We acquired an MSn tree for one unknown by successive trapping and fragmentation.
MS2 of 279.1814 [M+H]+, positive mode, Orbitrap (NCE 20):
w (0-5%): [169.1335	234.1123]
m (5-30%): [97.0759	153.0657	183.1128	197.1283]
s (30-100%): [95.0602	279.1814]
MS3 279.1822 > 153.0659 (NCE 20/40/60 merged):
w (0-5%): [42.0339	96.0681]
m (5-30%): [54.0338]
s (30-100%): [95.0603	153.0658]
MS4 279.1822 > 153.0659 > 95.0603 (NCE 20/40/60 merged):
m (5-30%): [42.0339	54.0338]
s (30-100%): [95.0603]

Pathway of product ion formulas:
C14H23N4O2+ -(C7H14N2)-> C7H9N2O2+ -(C2H2O2)-> C5H7N2+
{"formula": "C14H22N4O2", "smiles": "Cn1ccnc1COCC(=O)NC12CCCC1NCC2"}
